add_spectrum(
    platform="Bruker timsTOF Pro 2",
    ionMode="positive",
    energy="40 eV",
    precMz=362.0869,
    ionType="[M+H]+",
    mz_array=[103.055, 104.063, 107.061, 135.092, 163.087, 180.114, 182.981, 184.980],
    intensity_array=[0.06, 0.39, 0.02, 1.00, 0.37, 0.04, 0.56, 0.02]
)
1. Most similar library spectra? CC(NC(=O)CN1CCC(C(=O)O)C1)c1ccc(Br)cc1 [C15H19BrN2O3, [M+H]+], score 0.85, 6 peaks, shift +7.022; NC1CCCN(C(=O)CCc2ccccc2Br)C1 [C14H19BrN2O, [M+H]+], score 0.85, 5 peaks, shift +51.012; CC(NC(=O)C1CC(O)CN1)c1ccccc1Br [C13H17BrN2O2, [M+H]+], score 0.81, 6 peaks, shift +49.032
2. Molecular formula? C17H20BrN3O
3. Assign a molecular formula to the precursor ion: C17H21BrN3O+
4. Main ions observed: 182.981 C8H8Br+; 163.087 C9H11N2O+; 135.092 C8H11N2+; 104.063 C8H8+; 103.055 C8H7+
5. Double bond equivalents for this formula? 9
6. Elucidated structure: CC(NC(=O)Cc1n[nH]c2c1CCCC2)c1ccccc1Br
